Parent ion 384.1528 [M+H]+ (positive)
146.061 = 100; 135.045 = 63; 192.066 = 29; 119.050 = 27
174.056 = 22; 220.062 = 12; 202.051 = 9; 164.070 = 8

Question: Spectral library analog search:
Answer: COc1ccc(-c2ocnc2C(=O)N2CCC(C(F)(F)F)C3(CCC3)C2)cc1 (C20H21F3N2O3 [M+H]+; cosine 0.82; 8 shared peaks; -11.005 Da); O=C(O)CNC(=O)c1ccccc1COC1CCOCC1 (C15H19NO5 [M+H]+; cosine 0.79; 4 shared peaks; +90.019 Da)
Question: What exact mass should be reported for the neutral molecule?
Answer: 383.1457
Question: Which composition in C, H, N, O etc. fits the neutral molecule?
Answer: C18H20F3N3O3
Question: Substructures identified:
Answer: amide; methoxy; tertiary amine; benzene ring; pyrrolidine; trifluoromethyl
Question: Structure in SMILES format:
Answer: COc1ccc(-c2ocnc2C(=O)NCC2CCN(CC(F)(F)F)C2)cc1
Question: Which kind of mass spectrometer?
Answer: Orbitrap ID-X
Question: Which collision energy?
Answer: 60% (normalized)
